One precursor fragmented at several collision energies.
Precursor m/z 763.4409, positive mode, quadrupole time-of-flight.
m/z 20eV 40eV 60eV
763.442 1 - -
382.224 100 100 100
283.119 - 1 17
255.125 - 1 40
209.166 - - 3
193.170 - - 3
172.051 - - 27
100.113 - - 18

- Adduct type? [2M+H]+
- Fragment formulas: 382.224 C21H28N5O2+, 283.119 C15H15N4O2+, 255.125 C14H15N4O+, 172.051 C9H6N3O+, 100.113 C6H14N+
- Elemental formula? C21H27N5O2
- Give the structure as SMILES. O=C(c1cccc(-n2cncn2)c1)N1CCC(C(=O)N2CCCCCC2)CC1
